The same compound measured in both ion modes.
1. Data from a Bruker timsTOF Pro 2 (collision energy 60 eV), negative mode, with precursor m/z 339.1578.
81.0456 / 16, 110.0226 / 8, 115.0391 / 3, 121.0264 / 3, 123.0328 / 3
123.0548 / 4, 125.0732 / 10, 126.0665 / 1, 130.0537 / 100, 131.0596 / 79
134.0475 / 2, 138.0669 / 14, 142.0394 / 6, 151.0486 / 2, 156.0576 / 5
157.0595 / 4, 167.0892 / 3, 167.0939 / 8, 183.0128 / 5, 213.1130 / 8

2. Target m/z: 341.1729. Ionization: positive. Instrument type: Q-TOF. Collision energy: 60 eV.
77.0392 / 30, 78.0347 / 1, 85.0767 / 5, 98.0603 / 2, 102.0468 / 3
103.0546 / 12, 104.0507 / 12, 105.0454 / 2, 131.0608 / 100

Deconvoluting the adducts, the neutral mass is 340.1651 from 339.1578 as [M-H]-, 340.1656 from 341.1729 as [M+H]+.
Give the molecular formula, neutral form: C17H20N6O2. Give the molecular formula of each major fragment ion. from the [M+H]+ precursor, 131.0608 C8H7N2+, 77.0392 C6H5+. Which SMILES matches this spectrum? CC(=O)NC1(c2nc(C)no2)CCN(Cc2ccc3cn[nH]c3c2)C1.
